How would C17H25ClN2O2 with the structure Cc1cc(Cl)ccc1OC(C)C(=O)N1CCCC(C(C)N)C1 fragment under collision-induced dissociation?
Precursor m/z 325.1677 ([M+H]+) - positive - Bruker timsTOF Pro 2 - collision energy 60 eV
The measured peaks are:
pk 125.0161 999 / pk 96.0814 457
pk 89.0391 205 / pk 105.0708 202
pk 141.0108 175 / pk 134.0734 123
pk 84.0818 95 / pk 112.1128 95
